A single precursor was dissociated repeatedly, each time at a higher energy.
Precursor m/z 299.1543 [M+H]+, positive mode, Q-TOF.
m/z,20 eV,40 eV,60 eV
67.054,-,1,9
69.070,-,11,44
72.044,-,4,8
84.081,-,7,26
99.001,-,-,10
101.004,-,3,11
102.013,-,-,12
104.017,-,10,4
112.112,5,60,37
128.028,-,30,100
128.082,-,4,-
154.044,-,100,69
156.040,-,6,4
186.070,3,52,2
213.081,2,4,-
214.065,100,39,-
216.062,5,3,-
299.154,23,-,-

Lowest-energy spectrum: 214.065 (C8H12N3O2S+) on top. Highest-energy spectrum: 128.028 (C4H6N3S+) on top.
FORMULA: C13H22N4O2S
SMILES: COCCn1cnnc1SC(C)C(=O)NC1CCCC1
NAME: N-cyclopentyl-2-{[4-(2-methoxyethyl)-4H-1,2,4-triazol-3-yl]sulfanyl}propanamide
